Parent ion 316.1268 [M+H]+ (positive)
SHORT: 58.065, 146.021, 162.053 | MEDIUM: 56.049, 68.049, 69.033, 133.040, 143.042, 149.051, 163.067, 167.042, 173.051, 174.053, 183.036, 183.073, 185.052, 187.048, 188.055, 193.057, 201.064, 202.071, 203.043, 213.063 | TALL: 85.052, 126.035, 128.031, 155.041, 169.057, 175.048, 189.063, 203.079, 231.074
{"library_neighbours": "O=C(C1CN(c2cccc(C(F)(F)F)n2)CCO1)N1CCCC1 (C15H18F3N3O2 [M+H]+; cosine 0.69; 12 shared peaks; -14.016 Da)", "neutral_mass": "315.1195", "formula": "C14H16F3N3O2", "precursor_ion": "C14H17F3N3O2+", "fragments": "203.079 C9H10F3N2+; 175.048 C7H6F3N2+; 169.057 C8H7F2N2+", "rdbe": "7", "smiles": "O=C(NC1CC1)C1CN(c2ncccc2C(F)(F)F)CCO1", "instrument": "Orbitrap ID-X", "collision_energy": "NCE 60"}
